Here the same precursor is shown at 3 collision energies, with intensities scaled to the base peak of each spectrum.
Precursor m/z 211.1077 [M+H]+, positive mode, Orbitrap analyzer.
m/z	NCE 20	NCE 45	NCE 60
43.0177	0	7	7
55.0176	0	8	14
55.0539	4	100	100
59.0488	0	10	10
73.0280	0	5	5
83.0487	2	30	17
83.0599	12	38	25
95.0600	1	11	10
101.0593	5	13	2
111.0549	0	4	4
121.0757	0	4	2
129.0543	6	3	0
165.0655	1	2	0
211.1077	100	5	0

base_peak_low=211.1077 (C10H15N2O3+); base_peak_high=55.0539 (C4H7+)
FRAGMENTS: 101.0593 C5H9O2+, 95.0600 C5H7N2+, 83.0599 C4H7N2+, 83.0487 C5H7O+, 55.0539 C4H7+, 55.0176 C3H3O+
FORMULA: C10H14N2O3
SMILES: C(=O)(O)C1CCCOC1c1cnn(C)c1
